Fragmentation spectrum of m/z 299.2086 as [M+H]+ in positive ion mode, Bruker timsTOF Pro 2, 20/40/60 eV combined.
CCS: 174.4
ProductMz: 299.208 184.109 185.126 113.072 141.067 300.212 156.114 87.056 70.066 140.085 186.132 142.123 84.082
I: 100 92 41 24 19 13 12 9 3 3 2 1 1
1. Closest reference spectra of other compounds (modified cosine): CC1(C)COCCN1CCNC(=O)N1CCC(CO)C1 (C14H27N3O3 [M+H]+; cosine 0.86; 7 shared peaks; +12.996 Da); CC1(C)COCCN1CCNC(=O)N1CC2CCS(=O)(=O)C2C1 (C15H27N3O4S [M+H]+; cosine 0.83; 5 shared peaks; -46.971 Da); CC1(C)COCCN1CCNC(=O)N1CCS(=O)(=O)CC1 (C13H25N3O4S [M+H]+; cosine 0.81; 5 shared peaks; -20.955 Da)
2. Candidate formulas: C11H27FN4O4 (-1.0 ppm), C14H26N4O3 (+2.8 ppm), C14H29ClF2N2 (+8.7 ppm); 9 CHNOPSFCl formulas within 10 ppm
3. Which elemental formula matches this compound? C14H26N4O3
4. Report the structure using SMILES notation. CC1C(=O)NCCN1C(=O)NCCN1CCOC(C)(C)C1
5. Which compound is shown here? N-[2-(2,2-dimethylmorpholin-4-yl)ethyl]-2-methyl-3-oxopiperazine-1-carboxamide
